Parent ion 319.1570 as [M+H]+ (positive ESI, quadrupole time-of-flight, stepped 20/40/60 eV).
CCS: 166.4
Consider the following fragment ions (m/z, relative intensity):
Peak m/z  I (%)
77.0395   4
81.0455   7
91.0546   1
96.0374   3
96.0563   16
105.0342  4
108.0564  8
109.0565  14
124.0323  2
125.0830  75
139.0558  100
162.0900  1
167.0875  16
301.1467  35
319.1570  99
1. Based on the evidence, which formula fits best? C16H19FN4O2
2. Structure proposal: COc1ccc(CC(C)C(=O)NCc2nccc(N)n2)cc1F
3. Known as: N-[(4-aminopyrimidin-2-yl)methyl]-3-(3-fluoro-4-methoxyphenyl)-2-methylpropanamide
